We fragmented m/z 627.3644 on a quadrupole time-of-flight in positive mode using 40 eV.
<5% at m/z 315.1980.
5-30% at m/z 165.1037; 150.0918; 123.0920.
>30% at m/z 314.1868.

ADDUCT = [2M+H]+
NEUTRAL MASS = 313.1790
FORMULA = C18H23N3O2
FRAGMENTS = 314.1868 C18H24N3O2+; 165.1037 C9H13N2O+; 123.0920 C7H11N2+
GROUPS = amide; methoxy; benzene ring; pyrazole
SMILES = COc1ccc2c(c1)CCN2C(=O)CC(C)c1c(C)n[nH]c1C
